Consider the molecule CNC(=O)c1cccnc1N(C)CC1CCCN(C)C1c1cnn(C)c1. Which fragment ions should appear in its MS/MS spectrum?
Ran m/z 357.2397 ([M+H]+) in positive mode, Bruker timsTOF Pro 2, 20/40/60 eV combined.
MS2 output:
| m/z | rel. int. |
|---|---|
| 78.034 | 4 |
| 80.050 | 4 |
| 92.050 | 6 |
| 95.061 | 5 |
| 107.061 | 5 |
| 108.045 | 18 |
| 135.056 | 95 |
| 137.071 | 18 |
| 178.098 | 100 |
| 192.150 | 16 |
| 357.240 | 14 |
CCS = 182.5
